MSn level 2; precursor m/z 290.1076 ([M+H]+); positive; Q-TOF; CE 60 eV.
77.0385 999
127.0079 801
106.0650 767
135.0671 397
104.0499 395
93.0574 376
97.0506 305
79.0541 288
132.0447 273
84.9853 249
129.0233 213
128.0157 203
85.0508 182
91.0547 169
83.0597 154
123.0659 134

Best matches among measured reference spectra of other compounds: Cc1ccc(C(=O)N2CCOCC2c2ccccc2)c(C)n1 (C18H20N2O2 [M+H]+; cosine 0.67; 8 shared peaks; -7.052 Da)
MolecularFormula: C13H15N5OS
Note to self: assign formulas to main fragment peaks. 132.0447 C8H6NO+; 127.0079 C3H3N4S+; 106.0650 C7H8N+; 104.0499 C7H6N+; 97.0506 C3H5N4+; 93.0574 C6H7N+; 79.0541 C6H7+; 77.0385 C6H5+
Are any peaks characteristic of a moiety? 77.0385 = phenyl
Functional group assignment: amide, thioether, benzene ring
Candidate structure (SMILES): C=CCn1c(N)nnc1SCC(=O)Nc1ccccc1
Common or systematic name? 2-{[5-amino-4-(prop-2-en-1-yl)-4H-1,2,4-triazol-3-yl]sulfanyl}-N-phenylacetamide
